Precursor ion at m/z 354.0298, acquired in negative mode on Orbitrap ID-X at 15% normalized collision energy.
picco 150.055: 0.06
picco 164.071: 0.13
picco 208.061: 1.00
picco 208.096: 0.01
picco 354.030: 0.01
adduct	[M-H]-
candidate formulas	C13H11FN3O6P (+0.4 ppm), C16H15Cl2NO4 (-2.1 ppm), C10H9F4N5O3S (+2.4 ppm), C16H10FN5S2 (+2.6 ppm), C9H20Cl2NO7P (+4.6 ppm); 64 CHNOPSFCl formulas within 5 ppm
formula	C16H15Cl2NO4
fragments	208.061 C10H10NO4-; 164.071 C9H10NO2-; 150.055 C8H8NO2-
rdbe	9
groups	carboxylic acid; ester; methoxy; benzene ring; aryl chloride
smiles	O=C(O)C1=C(C)NC(C)=C(C(=O)OC)C1c1cccc(Cl)c1Cl
name	4-(2,3-Dichlorophenyl)-5-(methoxycarbonyl)-2,6-dimethyl-1,4-dihydropyridine-3-carboxylic acid
